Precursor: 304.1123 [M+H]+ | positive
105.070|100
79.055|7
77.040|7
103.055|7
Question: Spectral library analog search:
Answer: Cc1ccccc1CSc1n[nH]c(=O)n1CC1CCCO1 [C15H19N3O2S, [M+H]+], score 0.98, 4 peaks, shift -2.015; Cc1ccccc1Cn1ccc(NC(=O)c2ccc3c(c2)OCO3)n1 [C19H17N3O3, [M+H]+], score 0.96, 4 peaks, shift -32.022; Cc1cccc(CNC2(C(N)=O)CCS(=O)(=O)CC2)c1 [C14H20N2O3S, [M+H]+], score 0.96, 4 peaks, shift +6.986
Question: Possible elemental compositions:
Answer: C15H17N3O2S (+2.9 ppm), C13H19FNO4P (+4.8 ppm), C12H18F5NS (-9.9 ppm); 44 CHNOPSFCl formulas within 10 ppm
Question: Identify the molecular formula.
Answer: C15H17N3O2S
Question: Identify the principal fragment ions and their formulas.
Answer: 105.070 C8H9+, 79.055 C6H7+, 77.040 C6H5+
Question: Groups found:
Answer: lactam, thioether, benzene ring
Question: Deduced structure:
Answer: Cc1ccc(CSc2nnc(CN3CCCC3=O)o2)cc1
Question: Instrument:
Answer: Bruker timsTOF Pro 2
Question: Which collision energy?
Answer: 20/40/60 eV combined
Question: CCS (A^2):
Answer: 173.5
